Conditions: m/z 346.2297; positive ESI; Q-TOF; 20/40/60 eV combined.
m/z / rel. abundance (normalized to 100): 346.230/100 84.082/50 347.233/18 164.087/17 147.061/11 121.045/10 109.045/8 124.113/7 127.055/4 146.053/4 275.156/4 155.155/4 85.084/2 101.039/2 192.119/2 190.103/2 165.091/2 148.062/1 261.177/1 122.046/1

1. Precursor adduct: [M+H]+
2. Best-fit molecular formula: C20H28FN3O
3. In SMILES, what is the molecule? C1CCCN1CC1CCN(C(C(=O)NC2CC2)c2ccc(F)cc2)C1
4. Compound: N-cyclopropyl-2-(4-fluorophenyl)-2-{3-[(pyrrolidin-1-yl)methyl]pyrrolidin-1-yl}acetamide
